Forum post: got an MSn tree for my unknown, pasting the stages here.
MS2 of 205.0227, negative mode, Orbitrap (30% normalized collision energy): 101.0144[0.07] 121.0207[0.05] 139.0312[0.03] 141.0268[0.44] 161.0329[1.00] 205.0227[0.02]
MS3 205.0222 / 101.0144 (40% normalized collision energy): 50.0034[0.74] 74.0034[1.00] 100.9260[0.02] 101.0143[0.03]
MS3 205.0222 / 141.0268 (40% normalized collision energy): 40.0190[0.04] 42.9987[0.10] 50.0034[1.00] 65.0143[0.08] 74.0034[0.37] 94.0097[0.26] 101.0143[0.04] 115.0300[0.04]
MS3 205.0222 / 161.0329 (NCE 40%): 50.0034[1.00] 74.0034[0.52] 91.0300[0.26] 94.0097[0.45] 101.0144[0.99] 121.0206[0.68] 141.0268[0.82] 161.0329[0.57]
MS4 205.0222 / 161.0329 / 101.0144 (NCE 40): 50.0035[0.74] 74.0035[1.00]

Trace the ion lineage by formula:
C7H4F3N2O2-, minus CH3F3O2 gives C6HN2-
C7H4F3N2O2-, minus CHFO2 gives C6H3F2N2-
C7H4F3N2O2-, minus CO2 gives C6H4F3N2-, minus F3H3 gives C6HN2-
adduct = [M-H]-
formula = C7H5F3N2O2
smiles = Nc1ccc(C(F)(F)F)nc1C(=O)O
